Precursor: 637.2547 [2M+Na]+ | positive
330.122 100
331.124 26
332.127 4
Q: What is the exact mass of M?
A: 307.1321
Q: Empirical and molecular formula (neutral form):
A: C18H17N3O2
Q: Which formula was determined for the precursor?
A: C36H34N6NaO4+
Q: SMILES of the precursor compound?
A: CC(C)C(=O)Nc1ccccc1-c1nc2ccccc2[nH]c1=O
Q: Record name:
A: 2-methyl-N-[2-(3-oxo-3,4-dihydroquinoxalin-2-yl)phenyl]propanamide
Q: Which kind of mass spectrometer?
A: Bruker timsTOF Pro 2
Q: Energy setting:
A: 60 eV
Q: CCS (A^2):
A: 245.1
